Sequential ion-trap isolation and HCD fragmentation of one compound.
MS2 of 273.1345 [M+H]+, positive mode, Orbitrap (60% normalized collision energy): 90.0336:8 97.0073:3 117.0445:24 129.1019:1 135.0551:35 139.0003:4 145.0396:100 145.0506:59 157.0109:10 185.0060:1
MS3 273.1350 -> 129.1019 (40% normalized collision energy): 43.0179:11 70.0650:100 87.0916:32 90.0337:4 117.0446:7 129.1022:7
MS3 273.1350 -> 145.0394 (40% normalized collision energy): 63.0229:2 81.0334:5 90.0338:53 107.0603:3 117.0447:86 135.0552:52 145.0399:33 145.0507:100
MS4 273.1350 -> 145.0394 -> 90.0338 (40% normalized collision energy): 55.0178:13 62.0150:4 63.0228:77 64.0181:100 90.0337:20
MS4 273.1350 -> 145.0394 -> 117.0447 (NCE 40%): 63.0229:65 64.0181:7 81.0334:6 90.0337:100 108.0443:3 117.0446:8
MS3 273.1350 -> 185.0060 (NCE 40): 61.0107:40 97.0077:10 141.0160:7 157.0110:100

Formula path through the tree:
C14H17N4O2+ -(C8H4N2O)-> C6H13N2O+
C14H17N4O2+ -(C6H12N2O)-> C8H5N2O+ -(C2HNO)-> C6H4N+
C14H17N4O2+ -(C6H12N2O)-> C8H5N2O+ -(CO)-> C7H5N2+
Proposed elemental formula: C14H16N4O2
Tentative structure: CC(=O)NC1CCN(C(=O)c2ccc3nc[nH]c3c2)C1
